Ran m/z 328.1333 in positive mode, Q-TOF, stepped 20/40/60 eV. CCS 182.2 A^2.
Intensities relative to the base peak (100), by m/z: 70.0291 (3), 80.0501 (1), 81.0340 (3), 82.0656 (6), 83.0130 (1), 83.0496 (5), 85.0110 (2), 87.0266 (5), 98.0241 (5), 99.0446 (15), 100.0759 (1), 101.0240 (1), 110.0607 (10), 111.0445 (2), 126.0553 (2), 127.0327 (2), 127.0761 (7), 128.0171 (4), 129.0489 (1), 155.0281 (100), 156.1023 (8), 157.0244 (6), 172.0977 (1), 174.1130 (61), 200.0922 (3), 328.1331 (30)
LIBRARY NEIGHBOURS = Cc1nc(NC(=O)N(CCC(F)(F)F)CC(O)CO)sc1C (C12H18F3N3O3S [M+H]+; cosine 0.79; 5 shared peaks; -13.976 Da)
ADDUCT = [M+H]+
NEUTRAL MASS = 327.1253
CANDIDATE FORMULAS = C14H21N3O4S (+2.3 ppm), C9H22ClN7O2S (+4.9 ppm), C11H19F2N3O6 (+5.6 ppm), C9H19F2N7O2S (-8.8 ppm); 49 CHNOPSFCl formulas within 10 ppm
FORMULA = C14H21N3O4S
FRAGMENTS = 174.1130 C8H16NO3+; 155.0281 C6H7N2OS+; 99.0446 C5H7O2+
SMILES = CCOC(=O)C1(O)CCN(C(=O)Nc2nc(C)c(C)s2)CC1
NAME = ethyl 1-[(4,5-dimethyl-1,3-thiazol-2-yl)carbamoyl]-4-hydroxypiperidine-4-carboxylate
